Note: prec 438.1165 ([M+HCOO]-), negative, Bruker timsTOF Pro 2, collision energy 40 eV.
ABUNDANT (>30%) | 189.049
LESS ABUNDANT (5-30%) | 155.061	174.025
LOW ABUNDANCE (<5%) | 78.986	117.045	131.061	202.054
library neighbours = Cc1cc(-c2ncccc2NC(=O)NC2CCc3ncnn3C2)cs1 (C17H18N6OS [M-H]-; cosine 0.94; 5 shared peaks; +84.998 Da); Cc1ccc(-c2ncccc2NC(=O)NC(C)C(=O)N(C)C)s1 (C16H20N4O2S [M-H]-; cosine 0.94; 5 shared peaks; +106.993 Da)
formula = C18H23N3O3S2
precursor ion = C19H24N3O5S2-
groups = sulfone; urea; pyridine; thiophene
smiles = Cc1cc(-c2ncccc2NC(=O)NC2CCC(S(C)(=O)=O)CC2)cs1
